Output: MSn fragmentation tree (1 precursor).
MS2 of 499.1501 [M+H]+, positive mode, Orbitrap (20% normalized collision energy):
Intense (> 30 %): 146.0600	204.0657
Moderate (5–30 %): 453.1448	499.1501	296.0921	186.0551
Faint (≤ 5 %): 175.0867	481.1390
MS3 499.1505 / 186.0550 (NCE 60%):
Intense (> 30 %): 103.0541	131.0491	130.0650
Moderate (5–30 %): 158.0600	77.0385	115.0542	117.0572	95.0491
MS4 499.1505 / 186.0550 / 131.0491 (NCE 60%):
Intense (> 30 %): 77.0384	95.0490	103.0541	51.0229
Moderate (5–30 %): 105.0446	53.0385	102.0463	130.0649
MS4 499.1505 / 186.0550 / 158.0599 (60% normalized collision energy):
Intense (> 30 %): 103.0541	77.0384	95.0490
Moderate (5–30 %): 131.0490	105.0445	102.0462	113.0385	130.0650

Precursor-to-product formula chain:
C28H23N2O7+, minus C17H15NO5 gives C11H8NO2+, minus C2HNO gives C9H7O+
C28H23N2O7+, minus C17H15NO5 gives C11H8NO2+, minus CO gives C10H8NO+
Formula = C28H22N2O7
Smiles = O=C(COc1ccc2c(-c3ccccc3)cc(=O)oc2c1)NC(Cc1c[nH]c2ccc(O)cc12)C(=O)O
Name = EiM07-29406
